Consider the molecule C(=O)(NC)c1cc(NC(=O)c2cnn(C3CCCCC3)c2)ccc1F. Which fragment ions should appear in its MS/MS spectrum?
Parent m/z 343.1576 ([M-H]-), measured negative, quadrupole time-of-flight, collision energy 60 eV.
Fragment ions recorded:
Strong: 90.0346 [C6H4N-]; 110.0411 [C6H5FN-]; 149.1085 [C9H13N2-]
Medium: 67.0303 [C3H3N2-]; 116.0147 [C7H2NO-]; 136.0189; 147.0925 [C9H11N2-]; 167.0625 [C8H8FN2O-]
